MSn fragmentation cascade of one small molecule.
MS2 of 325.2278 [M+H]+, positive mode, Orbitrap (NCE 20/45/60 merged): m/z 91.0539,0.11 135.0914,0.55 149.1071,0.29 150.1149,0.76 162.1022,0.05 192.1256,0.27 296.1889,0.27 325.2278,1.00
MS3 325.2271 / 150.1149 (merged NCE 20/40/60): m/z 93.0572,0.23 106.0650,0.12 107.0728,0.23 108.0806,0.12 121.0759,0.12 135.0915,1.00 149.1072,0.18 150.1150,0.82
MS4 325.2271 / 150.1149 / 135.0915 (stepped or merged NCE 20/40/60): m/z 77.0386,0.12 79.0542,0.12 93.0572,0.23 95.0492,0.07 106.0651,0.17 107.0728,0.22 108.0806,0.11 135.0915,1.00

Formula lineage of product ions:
C21H29N2O+, minus C12H15O gives C9H14N2+, minus CH3 gives C8H11N2+
FORMULA: C21H28N2O
SMILES: CCN(CC)c1ccc(NC(=O)CCCc2ccccc2)c(C)c1
NAME: N-[4-(diethylamino)-2-methylphenyl]-4-phenylbutanamide
